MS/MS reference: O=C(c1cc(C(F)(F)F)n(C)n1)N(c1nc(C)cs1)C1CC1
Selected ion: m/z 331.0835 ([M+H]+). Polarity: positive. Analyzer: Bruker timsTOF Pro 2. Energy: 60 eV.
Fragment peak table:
<peaks>
177.0275: 1.00 "C6H4F3N2O+"
129.0264: 0.03 "C5H3F2N2+"
120.0061: 0.02 "C4HF3N+"
109.0204: 0.05
102.0157: 0.06
101.0202: 0.03
99.0358: 0.04
80.0376: 0.07
79.0298: 0.04
</peaks>
